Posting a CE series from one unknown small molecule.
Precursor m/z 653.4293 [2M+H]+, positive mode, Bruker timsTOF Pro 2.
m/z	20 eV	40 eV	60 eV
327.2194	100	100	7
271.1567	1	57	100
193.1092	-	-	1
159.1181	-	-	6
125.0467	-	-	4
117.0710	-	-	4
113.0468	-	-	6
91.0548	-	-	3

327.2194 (C19H27N4O+) dominates at low energy and 271.1567 (C15H19N4O+) at high energy.
{"fragments": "327.2194 C19H27N4O+; 271.1567 C15H19N4O+", "formula": "C19H26N4O", "smiles": "CC1(c2ccccc2)CCCN(C(=O)c2ncn(C(C)(C)C)n2)C1"}
